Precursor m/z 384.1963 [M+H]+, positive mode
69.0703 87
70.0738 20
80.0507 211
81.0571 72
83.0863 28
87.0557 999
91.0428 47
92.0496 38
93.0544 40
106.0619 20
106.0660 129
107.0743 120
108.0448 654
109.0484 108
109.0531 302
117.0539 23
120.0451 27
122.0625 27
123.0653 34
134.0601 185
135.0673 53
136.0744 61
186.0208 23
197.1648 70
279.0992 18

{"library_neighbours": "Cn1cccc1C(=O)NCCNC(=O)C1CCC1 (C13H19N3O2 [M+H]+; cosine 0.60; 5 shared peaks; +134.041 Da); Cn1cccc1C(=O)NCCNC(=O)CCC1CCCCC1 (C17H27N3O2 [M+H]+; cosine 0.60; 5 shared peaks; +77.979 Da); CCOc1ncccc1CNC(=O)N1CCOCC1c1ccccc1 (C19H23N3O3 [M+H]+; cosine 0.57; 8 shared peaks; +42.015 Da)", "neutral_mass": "383.1879", "candidate_formulas": "C18H29N3O4S (+3.0 ppm), C18H30ClN5S (-5.3 ppm), C15H25N7O5 (-7.0 ppm); 63 CHNOPSFCl formulas within 10 ppm", "formula": "C18H29N3O4S", "fragments": "109.0531 C6H7NO+, 108.0448 C6H6NO+, 87.0557 C3H7N2O+", "smiles": "CC1CCCC(NC(=O)NCCOc2ccc(NS(C)(=O)=O)cc2)CC1", "name": "3-[2-(4-methanesulfonamidophenoxy)ethyl]-1-(4-methylcycloheptyl)urea", "instrument": "Bruker timsTOF Pro 2", "collision_energy": "60 eV", "ccs": "187.9"}
